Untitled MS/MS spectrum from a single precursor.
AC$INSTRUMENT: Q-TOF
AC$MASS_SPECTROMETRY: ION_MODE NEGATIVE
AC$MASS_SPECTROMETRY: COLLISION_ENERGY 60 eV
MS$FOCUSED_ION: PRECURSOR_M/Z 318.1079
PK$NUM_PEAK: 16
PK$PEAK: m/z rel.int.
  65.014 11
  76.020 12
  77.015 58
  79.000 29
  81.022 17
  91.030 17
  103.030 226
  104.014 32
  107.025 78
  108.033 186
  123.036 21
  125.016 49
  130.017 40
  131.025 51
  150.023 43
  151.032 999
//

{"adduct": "[M-H]-", "neutral_mass": "319.1144", "fragments": "151.032 C7H4FN2O-; 108.033 C5H4N2O-; 107.025 C5H3N2O-; 103.030 C6H3N2-; 77.015 C4HN2-", "formula": "C13H16F3N3O3", "rdbe": "6", "smiles": "CC1(NC(=O)Nc2ccnc(OCC(F)(F)F)c2)CCOC1", "name": "3-(3-methyloxolan-3-yl)-1-[2-(2,2,2-trifluoroethoxy)pyridin-4-yl]urea"}
